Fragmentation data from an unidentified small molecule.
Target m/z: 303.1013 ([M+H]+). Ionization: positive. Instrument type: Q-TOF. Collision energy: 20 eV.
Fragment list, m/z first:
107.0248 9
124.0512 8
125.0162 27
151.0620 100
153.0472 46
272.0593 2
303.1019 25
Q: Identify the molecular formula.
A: C15H15ClN4O
Q: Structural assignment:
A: CCC(Nc1ncnc2onc(C)c12)c1ccc(Cl)cc1
